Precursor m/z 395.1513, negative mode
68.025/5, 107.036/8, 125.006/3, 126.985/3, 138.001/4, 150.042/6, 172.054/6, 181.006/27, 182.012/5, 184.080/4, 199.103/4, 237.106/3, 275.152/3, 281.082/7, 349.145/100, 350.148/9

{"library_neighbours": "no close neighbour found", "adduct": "[M+HCOO]-", "neutral_mass": "350.1525", "formula": "C15H22N6O2S", "fragments": "349.145 C15H21N6O2S-, 281.082 C10H13N6O2S-, 181.006 C7H5N2O2S-, 172.054 C6H10N3OS-, 150.042 C5H4N5O-", "smiles": "CC(C)C(Sc1nnc(Cn2cncn2)o1)C(=O)NC1CCCC1", "instrument": "Bruker timsTOF Pro 2", "collision_energy": "stepped 20/40/60 eV", "ccs": "186.8"}
